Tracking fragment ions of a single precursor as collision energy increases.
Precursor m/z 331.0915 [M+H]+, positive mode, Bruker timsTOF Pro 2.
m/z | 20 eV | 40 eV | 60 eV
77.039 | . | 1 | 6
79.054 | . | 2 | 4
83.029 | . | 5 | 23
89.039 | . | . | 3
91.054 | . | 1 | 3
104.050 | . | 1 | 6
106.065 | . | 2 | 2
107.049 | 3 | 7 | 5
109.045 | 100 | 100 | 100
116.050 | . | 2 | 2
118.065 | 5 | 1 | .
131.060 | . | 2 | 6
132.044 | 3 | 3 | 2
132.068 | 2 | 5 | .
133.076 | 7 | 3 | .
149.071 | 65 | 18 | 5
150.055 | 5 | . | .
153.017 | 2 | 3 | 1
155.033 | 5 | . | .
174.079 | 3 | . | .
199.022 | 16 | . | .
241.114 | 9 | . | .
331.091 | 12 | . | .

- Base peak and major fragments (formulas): 109.045 C7H6F+
- What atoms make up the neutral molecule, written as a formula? C17H15FN2O2S
- Candidate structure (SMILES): c1ccc(C)c(-c2noc(CS(=O)Cc3cccc(F)c3)n2)c1
